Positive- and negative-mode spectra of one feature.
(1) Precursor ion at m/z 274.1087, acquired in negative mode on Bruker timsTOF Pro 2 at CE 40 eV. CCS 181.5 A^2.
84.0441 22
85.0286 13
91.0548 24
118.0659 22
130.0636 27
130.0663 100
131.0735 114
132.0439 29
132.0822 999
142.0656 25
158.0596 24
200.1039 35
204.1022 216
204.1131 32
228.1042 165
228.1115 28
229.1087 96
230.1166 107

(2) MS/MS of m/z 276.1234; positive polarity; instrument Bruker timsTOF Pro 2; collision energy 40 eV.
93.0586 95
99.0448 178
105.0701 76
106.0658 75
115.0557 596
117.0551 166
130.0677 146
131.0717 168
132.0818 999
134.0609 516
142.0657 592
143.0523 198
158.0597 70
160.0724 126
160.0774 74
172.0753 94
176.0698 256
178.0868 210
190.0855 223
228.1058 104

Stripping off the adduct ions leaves 275.1160 from 274.1087 as [M-H]-, 275.1161 from 276.1234 as [M+H]+.
Formula	C15H17NO4
Fragments	from the [M+H]+ precursor, 178.0868 C10H12NO2+; 142.0657 C10H8N+; 134.0609 C8H8NO+; 132.0818 C9H10N+; 115.0557 C9H7+
Smiles	O=C(Nc1ccc(C2CC2C(=O)O)cc1)C1CCOC1
